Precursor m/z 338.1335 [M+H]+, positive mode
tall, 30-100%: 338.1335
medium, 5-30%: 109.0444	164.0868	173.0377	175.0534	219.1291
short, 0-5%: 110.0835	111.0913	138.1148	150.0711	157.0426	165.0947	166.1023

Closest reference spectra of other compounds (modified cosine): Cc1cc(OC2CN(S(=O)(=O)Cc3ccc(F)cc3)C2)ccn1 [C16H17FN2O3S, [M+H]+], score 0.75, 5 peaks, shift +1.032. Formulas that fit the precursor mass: C16H20FN3O2S (+0.6 ppm), C15H19N3O6 (-3.4 ppm), C14H25FNO3PS (-4.3 ppm), C11H20F5N3OS (+4.4 ppm); 29 CHNOPSFCl formulas within 5 ppm. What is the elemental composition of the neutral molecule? C16H20FN3O2S. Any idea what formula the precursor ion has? C16H21FN3O2S+. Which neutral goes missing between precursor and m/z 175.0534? C10H10FN. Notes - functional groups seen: sulfonamide; benzene ring; pyrazole; aryl fluoride. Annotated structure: Cc1nn(C)c(C)c1S(=O)(=O)N(Cc1ccccc1F)C1CC1. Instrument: Orbitrap ID-X. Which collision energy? NCE 20.
